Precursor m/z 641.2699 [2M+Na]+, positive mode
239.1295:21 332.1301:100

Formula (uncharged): C16H23NO3S. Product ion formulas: 332.1301 C16H23NNaO3S+. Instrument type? Bruker timsTOF Pro 2. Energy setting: 40 eV. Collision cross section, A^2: 250.5.
